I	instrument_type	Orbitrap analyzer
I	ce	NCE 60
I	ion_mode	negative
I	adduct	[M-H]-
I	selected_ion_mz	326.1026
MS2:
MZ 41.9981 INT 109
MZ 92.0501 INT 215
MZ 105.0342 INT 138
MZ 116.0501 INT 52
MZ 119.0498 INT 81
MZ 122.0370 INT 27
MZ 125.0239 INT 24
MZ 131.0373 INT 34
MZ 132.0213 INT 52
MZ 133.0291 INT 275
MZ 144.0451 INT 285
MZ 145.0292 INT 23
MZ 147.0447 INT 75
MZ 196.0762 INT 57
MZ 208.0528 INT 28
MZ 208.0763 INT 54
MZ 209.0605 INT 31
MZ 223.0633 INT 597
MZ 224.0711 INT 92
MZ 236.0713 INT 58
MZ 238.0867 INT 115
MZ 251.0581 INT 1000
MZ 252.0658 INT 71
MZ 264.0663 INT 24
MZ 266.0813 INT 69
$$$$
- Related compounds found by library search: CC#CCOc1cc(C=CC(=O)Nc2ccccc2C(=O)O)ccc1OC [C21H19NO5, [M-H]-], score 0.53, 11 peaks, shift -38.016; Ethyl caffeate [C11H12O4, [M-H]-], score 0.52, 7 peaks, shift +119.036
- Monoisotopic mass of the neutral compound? 327.1107
- Provide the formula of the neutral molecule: C18H17NO5
- Elemental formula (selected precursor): C18H16NO5-
- Label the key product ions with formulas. 251.0581 C15H9NO3-; 144.0451 C9H6NO-; 133.0291 C8H5O2-; 105.0342 C7H5O-; 92.0501 C6H6N-
- What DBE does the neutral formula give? 11
- Please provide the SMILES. COc1ccc(C=CC(=O)Nc2ccccc2C(=O)O)cc1OC
- Common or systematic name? tranilast
